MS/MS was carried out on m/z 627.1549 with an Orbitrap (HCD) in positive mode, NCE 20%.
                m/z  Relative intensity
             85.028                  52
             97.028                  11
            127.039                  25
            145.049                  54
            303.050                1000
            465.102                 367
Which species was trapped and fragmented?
[M+H]+
Which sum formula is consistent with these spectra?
C27H30O17
Which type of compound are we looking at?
Flavonoids / Flavonoid glycosides
Known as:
Quercetin 3,4'-diglucoside
Which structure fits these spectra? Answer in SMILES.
O=c1c(OC2OC(CO)C(O)C(O)C2O)c(-c2ccc(OC3OC(CO)C(O)C(O)C3O)c(O)c2)oc2cc(O)cc(O)c12
